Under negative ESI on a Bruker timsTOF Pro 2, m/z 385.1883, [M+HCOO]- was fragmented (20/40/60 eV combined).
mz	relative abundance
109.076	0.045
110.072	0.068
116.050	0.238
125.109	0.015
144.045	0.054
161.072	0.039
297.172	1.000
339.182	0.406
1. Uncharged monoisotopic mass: 340.1899
2. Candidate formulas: C19H24N4O2 (+0.5 ppm), C16H28ClF3N2 (+2.3 ppm), C17H29N2O3P (-4.4 ppm), C18H29ClN2O2 (-4.9 ppm), C14H30FN2O4P (-7.7 ppm); 36 CHNOPSFCl formulas within 10 ppm
3. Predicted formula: C19H24N4O2
4. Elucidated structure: CC(=O)N1c2ccccc2CC1C(=O)NC(C)c1cnn(C(C)C)c1
